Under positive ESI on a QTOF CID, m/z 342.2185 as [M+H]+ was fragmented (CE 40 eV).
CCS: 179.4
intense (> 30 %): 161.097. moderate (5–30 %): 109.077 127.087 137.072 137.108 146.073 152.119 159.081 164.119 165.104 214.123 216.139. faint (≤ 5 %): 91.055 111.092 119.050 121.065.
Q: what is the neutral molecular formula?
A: C20H27N3O2
Q: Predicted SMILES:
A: CCn1ccnc1C1OCCC1NC1CCc2ccc(OC)cc2C1
